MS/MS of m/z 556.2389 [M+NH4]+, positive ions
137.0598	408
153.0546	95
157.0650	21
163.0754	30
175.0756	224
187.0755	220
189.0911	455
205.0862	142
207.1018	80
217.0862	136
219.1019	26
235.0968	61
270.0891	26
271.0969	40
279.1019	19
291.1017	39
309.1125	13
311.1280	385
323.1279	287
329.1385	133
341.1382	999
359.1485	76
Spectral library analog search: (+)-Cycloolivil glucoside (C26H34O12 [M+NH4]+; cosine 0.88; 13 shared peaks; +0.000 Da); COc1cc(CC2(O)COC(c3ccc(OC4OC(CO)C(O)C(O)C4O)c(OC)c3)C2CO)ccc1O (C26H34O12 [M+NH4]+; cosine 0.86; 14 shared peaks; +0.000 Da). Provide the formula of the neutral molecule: C26H34O12. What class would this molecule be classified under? Lignan glycosides. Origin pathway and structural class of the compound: Shikimates and Phenylpropanoids / Lignans / Furanoid lignans. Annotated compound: challenge-125. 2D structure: C1(O)C(O)C(CO)OC(Oc2ccc(C3OCC(C(O)c4ccc(O)c(OC)c4)C3CO)cc2OC)C1O. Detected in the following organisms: Saussurea laniceps. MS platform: Orbitrap ID-X. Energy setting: NCE 20%.
